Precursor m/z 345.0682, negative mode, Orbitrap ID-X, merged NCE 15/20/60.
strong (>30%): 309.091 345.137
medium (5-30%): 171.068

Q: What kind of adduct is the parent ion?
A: [M+Cl]-
Q: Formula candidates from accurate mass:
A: C14H18N2O4S (+0.2 ppm), C13H20ClFO5 (+1.5 ppm), C13H16FN4O2P (-2.2 ppm), C15H14N6S (-4.1 ppm); 27 CHNOPSFCl formulas within 5 ppm
Q: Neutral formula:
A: C14H18N2O4S
Q: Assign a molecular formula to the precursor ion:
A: C14H18ClN2O4S-
Q: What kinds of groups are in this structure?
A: methoxy, sulfonamide, benzene ring
Q: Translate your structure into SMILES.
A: COCCNS(=O)(=O)c1ccc(-c2c(C)noc2C)cc1
Q: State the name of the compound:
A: 4-(3,5-DIMETHYL-1,2-OXAZOL-4-YL)-N-(2-METHOXYETHYL)BENZENE-1-SULFONAMIDE
